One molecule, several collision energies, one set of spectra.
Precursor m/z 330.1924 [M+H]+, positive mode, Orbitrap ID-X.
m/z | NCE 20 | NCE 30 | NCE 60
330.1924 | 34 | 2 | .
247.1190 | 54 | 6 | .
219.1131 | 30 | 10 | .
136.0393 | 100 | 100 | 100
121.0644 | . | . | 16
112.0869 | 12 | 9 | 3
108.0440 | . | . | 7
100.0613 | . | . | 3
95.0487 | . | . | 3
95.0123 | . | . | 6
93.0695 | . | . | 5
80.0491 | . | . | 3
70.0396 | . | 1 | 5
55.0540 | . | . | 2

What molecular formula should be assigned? C17H23N5O2
SMILES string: CCCn1cnnc1C1CCCCN1C(=O)c1ccc(OC)nc1
